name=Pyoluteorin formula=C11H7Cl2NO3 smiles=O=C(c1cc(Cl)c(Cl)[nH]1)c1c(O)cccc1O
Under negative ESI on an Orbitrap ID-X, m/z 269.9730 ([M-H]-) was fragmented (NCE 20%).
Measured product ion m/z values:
DOMINANT [over 30%]: 269.972
INTERMEDIATE [5 to 30%]: 133.956, 135.008, 225.982, 233.996
MINOR [up to 5%]: 109.029
